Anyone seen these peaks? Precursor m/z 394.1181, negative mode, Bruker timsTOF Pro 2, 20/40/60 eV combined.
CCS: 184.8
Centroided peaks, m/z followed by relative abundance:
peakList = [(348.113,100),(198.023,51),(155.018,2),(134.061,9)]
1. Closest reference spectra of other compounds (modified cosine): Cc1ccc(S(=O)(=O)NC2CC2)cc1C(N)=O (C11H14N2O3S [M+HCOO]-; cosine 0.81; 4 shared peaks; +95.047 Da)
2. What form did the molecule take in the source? [M+HCOO]-
3. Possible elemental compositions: C11H24FNO8S (-2.2 ppm), C15H19N5O3S (-2.8 ppm), C13H24ClF3NO2P (+3.9 ppm), C12H26ClF2N3S2 (-7.4 ppm), C10H25ClFN5OS2 (+7.4 ppm); 83 CHNOPSFCl formulas within 10 ppm
4. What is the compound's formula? C15H19N5O3S
5. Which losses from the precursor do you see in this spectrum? CH2O2 (formic acid from the adduct) to 348.113
6. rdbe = 9
7. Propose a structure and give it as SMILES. Cc1ccc(S(=O)(=O)N2CCCC2c2nncn2C)cc1C(N)=O
